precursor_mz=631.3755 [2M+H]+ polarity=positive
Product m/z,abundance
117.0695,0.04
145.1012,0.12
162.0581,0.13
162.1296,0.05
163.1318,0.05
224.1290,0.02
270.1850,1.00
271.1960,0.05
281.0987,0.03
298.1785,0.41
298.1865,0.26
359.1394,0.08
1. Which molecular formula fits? C19H25NO3
2. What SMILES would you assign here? O=C(O)C1CCC(C(=O)N2CCC(Cc3ccccc3)C2)CC1
3. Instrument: Bruker timsTOF Pro 2
4. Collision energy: 60 eV
5. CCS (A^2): 250.0
